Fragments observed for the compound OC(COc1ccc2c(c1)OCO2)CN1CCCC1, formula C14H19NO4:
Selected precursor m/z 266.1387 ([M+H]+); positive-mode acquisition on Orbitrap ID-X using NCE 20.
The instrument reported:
70.065   2 <C4H8N+>,
84.080   8 <C5H10N+>,
98.096   3 <C6H12N+>,
110.096   2 <C7H12N+>,
128.107   14 <C7H14NO+>,
151.039   2 <C8H7O3+>,
177.054   3 <C10H9O3+>,
266.139   100 <C14H20NO4+>
